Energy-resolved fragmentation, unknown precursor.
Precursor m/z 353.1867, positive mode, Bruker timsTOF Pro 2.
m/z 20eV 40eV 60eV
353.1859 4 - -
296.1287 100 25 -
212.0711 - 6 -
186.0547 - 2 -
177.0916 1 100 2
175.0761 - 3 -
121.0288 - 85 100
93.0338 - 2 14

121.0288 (C7H5O2+) becomes the base peak at high energy, while 296.1287 (C18H18NO3+) holds that role at low energy.
Precursor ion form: [M+H]+. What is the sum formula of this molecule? C21H24N2O3. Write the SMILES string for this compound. CC(C)COc1ccc(C(=O)Nc2cccc(C(=O)NC3CC3)c2)cc1.
